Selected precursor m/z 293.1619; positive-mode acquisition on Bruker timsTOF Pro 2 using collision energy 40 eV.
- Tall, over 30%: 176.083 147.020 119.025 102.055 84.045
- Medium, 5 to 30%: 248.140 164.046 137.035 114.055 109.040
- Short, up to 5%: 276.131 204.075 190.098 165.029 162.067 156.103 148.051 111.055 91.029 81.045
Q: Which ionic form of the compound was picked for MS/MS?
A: [M+H]+
Q: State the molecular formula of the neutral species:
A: C14H20N4O3
Q: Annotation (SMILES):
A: CC1CN(C(=O)Nc2ccc(C(N)=O)nc2)C(C)CCO1
